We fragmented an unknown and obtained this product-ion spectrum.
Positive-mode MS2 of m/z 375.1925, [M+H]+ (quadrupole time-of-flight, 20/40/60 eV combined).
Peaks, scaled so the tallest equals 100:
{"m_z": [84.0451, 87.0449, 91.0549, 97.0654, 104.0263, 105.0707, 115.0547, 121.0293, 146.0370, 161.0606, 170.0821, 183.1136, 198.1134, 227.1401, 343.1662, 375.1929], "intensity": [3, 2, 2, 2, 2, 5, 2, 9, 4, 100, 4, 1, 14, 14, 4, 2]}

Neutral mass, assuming [M+H]+: 375.1925 - 1.0073 = 374.1852 Da.
Of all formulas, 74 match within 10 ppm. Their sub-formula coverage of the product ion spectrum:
C13H26N8O3S +1.0 ppm, 100%
C20H26N2O5 +2.8 ppm, 100%
C18H28F2N2O2S +3.4 ppm, 100%
Result: C20H26N2O5 (+2.8 ppm, RDBE 9). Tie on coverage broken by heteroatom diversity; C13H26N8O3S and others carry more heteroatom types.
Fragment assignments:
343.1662 C19H23N2O4+, loss of methanol (CH4O)
227.1401 C11H19N2O3+, loss of C9H8O2
198.1134 C10H16NO3+, loss of C10H11NO2
161.0606 C10H9O2+, loss of C10H18N2O3
146.0370 C9H6O2+, loss of C11H21N2O3
121.0293 C7H5O2+, loss of C13H22N2O3
105.0707 C8H9+, loss of C12H18N2O5
Cleavage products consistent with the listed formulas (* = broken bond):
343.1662 *c1c(CNC(=O)N2CC(C)OC3(CCOCC3)C2)oc2ccccc12
227.1401 *CNC(=O)N1CC(C)OC2(CCOCC2)C1
198.1134 *C(=O)N1CC(C)OC2(CCOCC2)C1
161.0606 *Cc1oc2ccccc2c1OC
We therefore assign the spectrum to COc1c(CNC(=O)N2CC(C)OC3(CCOCC3)C2)oc2ccccc12, a compound of formula C20H26N2O5.
